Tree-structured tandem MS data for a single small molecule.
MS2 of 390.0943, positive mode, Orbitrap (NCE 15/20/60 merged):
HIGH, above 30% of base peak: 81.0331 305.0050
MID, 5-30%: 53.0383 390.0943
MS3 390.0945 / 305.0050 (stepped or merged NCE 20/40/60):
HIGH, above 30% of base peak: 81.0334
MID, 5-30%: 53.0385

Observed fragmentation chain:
C18H20N3O3S2+, minus C5H11N gives C13H9N2O3S2+
Question: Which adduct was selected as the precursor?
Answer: [M+H]+
Question: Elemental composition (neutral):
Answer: C18H19N3O3S2
Question: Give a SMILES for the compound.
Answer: O=C(CSc1nc2ccsc2c(=O)n1Cc1ccco1)NC1CCCC1
